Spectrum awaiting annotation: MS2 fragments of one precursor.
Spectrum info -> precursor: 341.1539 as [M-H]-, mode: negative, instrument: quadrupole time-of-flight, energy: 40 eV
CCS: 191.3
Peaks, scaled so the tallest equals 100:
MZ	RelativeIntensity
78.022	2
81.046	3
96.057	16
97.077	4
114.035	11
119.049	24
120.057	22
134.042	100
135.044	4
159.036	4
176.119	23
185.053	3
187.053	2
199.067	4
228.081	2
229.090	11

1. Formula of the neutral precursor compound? C17H19FN6O
2. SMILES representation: c1c(C(=O)Nc2cc(C)nn2C(C)(C)C)nnn1-c1ccc(F)cc1
